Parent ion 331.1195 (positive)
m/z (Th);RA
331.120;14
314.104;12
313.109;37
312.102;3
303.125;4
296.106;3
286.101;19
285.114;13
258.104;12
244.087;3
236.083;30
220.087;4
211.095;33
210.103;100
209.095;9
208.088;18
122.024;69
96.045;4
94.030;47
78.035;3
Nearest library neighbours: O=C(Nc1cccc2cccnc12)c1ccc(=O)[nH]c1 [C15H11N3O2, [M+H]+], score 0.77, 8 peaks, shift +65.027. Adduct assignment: [M+H]+. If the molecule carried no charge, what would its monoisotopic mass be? 330.1117. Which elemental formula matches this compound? C19H14N4O2. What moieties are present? amide; benzene ring; pyridine; imidazole. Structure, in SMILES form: c1c(C(=O)Nc2nc3ccccc3n2-c2ccccc2)cc[nH]c1=O. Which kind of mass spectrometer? Bruker timsTOF Pro 2. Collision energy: 40 eV. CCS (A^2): 178.6.
